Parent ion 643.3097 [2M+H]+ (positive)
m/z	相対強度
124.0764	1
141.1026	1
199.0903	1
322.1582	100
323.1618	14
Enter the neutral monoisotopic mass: 321.1511
What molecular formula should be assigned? C16H23N3O2S
Annotate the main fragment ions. 322.1582 C16H24N3O2S+
Structural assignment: CC(CNC(=O)NC1CC(=O)N(C2CC2)C1)Cc1cccs1
Instrument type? Bruker timsTOF Pro 2
CE: 20 eV
CCS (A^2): 248.2
